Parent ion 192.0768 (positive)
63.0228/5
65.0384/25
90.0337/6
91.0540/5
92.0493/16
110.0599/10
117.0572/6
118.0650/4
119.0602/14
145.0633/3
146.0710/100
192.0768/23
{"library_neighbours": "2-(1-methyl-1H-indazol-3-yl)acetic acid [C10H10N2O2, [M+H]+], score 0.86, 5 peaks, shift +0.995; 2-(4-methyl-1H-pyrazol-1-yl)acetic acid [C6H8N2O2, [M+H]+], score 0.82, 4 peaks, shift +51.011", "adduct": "[M+H]+", "candidate_formulas": "C9H9N3O2 (+0.2 ppm)", "formula": "C9H9N3O2", "smiles": "Cc1cnc2c(cnn2CC(=O)O)c1", "instrument": "Orbitrap ID-X, MSn scans merged into one pseudo-MS2", "collision_energy": "merged NCE 20/30/40/60"}
